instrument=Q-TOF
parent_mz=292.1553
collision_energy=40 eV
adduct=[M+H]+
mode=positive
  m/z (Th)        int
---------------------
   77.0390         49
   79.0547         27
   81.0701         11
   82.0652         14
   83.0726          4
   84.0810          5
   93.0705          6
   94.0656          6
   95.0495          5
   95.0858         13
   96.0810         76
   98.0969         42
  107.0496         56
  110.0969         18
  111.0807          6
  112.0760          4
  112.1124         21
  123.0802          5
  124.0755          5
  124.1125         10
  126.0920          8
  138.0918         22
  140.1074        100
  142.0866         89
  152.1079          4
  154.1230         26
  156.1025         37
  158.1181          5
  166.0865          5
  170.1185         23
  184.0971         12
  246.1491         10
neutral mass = 291.1471
formula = C16H21NO4
groups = carboxylic acid; amide; benzene ring
smiles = C1CC(CC(=O)O)CCN(C(=O)COc2ccccc2)C1
